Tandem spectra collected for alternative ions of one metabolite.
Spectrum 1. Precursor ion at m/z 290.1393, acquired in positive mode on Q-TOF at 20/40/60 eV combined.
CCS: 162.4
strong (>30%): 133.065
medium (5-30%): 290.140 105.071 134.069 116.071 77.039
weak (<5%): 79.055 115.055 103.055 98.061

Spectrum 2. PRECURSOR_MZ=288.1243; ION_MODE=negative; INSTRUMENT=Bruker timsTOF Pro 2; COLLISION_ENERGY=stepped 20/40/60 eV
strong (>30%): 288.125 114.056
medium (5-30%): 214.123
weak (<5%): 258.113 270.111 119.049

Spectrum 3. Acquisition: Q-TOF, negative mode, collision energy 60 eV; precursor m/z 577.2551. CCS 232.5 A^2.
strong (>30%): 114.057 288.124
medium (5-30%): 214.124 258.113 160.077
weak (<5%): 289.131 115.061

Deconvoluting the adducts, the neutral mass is 289.1320 from 290.1393 as [M+H]+, 289.1316 from 288.1243 as [M-H]-, 289.1312 from 577.2551 as [2M-H]-.
FORMULA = C16H19NO4
FRAGMENTS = from the [M+H]+ precursor, 133.065 C9H9O+; 116.071 C5H10NO2+; 105.071 C8H9+; 79.055 C6H7+; 77.039 C6H5+
SMILES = c1cccc2c1CCOC2CC(=O)N1CCC(C(=O)O)C1
